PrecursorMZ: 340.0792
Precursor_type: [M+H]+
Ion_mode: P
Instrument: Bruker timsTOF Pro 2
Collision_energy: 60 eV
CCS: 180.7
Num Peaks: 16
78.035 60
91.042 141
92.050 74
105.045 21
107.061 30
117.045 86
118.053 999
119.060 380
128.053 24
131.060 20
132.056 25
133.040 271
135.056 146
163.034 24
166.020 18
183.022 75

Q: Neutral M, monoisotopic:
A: 339.0711
Q: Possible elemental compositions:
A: C8H14ClF4N5O3 (-0.6 ppm), C14H17N3O3S2 (+2.3 ppm), C11H15F6NO2S (-2.5 ppm), C13H16F3NO4S (-9.7 ppm); 92 CHNOPSFCl formulas within 10 ppm
Q: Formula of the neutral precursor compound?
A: C14H17N3O3S2
Q: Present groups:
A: sulfonamide; thioether; pyridine
Q: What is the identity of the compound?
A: 3-{octahydropyrano[3,4-b][1,4]thiazine-1-sulfonyl}-1H-pyrrolo[2,3-b]pyridine
Q: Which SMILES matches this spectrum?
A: O=S(=O)(c1c[nH]c2ncccc12)N1CCSC2COCCC21
